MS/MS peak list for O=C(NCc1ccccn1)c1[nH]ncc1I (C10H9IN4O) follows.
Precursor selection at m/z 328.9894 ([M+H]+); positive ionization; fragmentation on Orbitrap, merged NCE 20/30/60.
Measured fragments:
m/z 65.0385 : 19, 66.0099 : 10, 92.0494 : 26, 94.0161 : 4, 109.0759 : 19, 110.0600 : 100, 155.0604 : 5, 156.0682 : 2, 184.0744 : 11, 220.9208 : 50, 310.9786 : 81, 328.9892 : 69
